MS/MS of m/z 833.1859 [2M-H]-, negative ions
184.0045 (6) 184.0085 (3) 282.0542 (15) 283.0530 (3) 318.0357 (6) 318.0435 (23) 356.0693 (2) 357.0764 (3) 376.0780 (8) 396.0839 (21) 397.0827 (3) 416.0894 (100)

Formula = C17H18F3N3O4S
Smiles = C#CCC(CC(F)(F)F)NC(=O)c1cccc(S(=O)(=O)N2CCNC(=O)C2)c1
Instrument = Bruker timsTOF Pro 2
Collision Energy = 40 eV
Ccs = 254.6
